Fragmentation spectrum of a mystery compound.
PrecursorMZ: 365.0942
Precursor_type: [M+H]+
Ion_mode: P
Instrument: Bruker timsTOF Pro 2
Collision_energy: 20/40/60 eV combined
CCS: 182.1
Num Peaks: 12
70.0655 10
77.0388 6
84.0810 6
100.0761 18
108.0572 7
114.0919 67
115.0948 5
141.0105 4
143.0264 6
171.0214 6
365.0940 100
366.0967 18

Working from [M+H]+: M = 365.0942 - 1.0073 = 364.0869 Da.
formula_candidates=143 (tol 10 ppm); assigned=C14H21ClN2O5S; error=+2.6 ppm; rdbe=5
Identify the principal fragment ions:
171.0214 C8H8ClO2+, loss of C6H14N2O3S
143.0264 C7H8ClO+, loss of C7H14N2O4S
114.0919 C6H12NO+, loss of C8H10ClNO4S
100.0761 C5H10NO+, loss of C9H12ClNO4S; methylene-morpholinium
84.0810 C5H10N+, loss of C9H12ClNO5S
77.0388 C6H5+, loss of C8H17ClN2O5S; phenyl
70.0655 C4H8N+, loss of C10H14ClNO5S
Substructures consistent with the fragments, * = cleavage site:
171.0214 *c1cc(OC)c(Cl)cc1OC
114.0919 *CCN1CCOCC1
100.0761 *CN1CCOCC1
Candidate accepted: COc1cc(S(=O)(=O)NCCN2CCOCC2)c(OC)cc1Cl, C14H21ClN2O5S.
